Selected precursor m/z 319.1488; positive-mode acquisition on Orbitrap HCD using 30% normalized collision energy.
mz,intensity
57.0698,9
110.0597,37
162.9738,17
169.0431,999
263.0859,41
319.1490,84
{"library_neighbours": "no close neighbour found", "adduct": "[M+H]+", "neutral_mass": "318.1402", "candidate_formulas": "C10H22N8S2 (+2.0 ppm), C9H24ClFN6OS (+3.3 ppm), C13H22N2O7 (-3.7 ppm), C17H22N2O2S (+4.2 ppm); 22 CHNOPSFCl formulas within 5 ppm", "formula": "C17H22N2O2S", "smiles": "Cc1cc(=O)nc(SCCOc2ccc(C(C)(C)C)cc2)[nH]1"}
